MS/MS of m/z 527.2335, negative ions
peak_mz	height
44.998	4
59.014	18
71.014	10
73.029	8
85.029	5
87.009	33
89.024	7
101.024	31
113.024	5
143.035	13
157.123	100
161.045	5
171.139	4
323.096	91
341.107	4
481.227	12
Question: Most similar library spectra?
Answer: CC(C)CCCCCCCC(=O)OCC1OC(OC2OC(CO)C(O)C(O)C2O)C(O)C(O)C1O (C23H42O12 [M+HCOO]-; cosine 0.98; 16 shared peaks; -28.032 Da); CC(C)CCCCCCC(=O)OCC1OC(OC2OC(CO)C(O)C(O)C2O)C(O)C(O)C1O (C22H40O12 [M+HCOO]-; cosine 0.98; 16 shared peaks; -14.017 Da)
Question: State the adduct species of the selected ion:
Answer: [M+HCOO]-
Question: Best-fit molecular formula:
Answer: C21H38O12
Question: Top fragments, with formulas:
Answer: 323.096 C12H19O10-; 157.123 C9H17O2-; 101.024 C4H5O3-; 87.009 C3H3O3-; 59.014 C2H3O2-
Question: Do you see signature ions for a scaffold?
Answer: 157.123 = fatty acyl carboxylate 9:0; 59.014 = acetate or sugar cross-ring ion
Question: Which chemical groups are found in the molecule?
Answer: ester; alcohol; glycoside
Question: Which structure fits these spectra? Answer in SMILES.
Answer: CC(C)CCCCCC(=O)OCC1OC(OC2OC(CO)C(O)C(O)C2O)C(O)C(O)C1O
Question: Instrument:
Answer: Orbitrap ID-X
Question: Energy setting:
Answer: merged NCE 20/30/60
